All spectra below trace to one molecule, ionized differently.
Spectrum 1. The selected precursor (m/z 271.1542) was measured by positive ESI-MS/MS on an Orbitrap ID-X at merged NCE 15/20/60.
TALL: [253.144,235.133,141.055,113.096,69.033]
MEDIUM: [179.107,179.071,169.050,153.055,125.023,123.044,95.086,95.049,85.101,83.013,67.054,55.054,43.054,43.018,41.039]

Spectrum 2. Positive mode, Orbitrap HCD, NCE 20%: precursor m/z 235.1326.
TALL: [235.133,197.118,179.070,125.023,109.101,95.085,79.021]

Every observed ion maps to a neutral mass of 270.1469 from 271.1542 as [M+H]+, 270.1465 from 235.1326 as [M+H-2H2O]+.
- Formula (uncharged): C14H22O5
- Main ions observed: from the [M+H-2H2O]+ precursor, 197.118 C11H17O3+, 179.070 C10H11O3+, 125.023 C6H5O3+, 109.101 C8H13+, 95.085 C7H11+
- Connectivity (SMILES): Cc1c(O)cc(CC(O)C(C)C(O)C(C)C)oc1=O
